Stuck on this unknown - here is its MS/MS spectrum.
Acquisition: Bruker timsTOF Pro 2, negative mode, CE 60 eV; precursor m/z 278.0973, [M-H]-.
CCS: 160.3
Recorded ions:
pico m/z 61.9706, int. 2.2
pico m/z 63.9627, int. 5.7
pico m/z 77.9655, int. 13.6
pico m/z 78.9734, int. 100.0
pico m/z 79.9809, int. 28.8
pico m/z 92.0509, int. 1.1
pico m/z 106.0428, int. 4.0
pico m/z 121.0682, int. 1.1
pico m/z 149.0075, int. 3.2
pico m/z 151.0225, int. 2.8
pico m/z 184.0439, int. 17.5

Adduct [M-H]- -> M = 278.0973 + 1.0073 = 279.1046 Da
Neutral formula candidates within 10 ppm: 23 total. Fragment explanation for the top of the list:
C13H17N3O2S +1.5 ppm, 100%
C10H18FN3O3S -2.6 ppm, 100%
C11H22NO3PS -4.4 ppm, 98%
C12H22ClNO2S -5.0 ppm, 97%
Parsimony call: C13H17N3O2S (+1.5 ppm, RDBE 7) beats C10H18FN3O3S, which covers the fragments equally but needs more heteroatom kinds.
Candidate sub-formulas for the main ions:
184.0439 C8H10NO2S-, loss of C5H6N2
149.0075 C8H5OS-, loss of C5H11N3O
79.9809 H2NO2S-, loss of C13H14N2
78.9734 HNO2S-, loss of C13H15N2
77.9655 NO2S-, loss of C13H16N2
63.9627 O2S-, loss of C13H16N3
Fragment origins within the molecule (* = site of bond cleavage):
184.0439 *NS(=O)(=O)c1ccccc1CC
79.9809 *NS(*)(=O)=O
78.9734 *NS(*)(=O)=O
77.9655 *NS(*)(=O)=O
Pretty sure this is 2-ethyl-N-[1-(1H-pyrazol-3-yl)ethyl]benzene-1-sulfonamide, C13H17N3O2S, SMILES CCc1ccccc1S(=O)(=O)NC(C)c1cc[nH]n1.
